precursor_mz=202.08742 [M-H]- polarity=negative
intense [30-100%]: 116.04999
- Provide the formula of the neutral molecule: C12H13NO2
- Peak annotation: 116.04999 C8H6N-
- Putative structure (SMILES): n1(CC(C)C(=O)O)ccc2ccccc21
- Which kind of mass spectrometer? Orbitrap ID-X
- CE: NCE 30%
